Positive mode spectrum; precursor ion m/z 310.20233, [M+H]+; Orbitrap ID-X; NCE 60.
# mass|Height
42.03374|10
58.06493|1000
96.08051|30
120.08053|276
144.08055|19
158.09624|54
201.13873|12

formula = C18H23N5
groups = tertiary amine, aniline nitrogen, benzene ring, pyrrolidine
smiles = n1nc(CN2CC3CN(c4ccccc4)CC3C2)n2c1CCC2
